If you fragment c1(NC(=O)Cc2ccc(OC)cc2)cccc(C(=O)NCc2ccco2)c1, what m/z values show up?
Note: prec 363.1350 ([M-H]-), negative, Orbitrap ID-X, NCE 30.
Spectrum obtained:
m/z 363.134, 0.186 <C21H19N2O4-> | 241.061, 1.000 <C13H9N2O3-> | 215.082, 0.054 <C12H11N2O2-> | 161.035, 0.031 <C8H5N2O2-> | 147.044, 0.037 <C9H7O2-> | 106.042, 0.147 <C7H6O-> | 41.998, 0.024 <CNO->
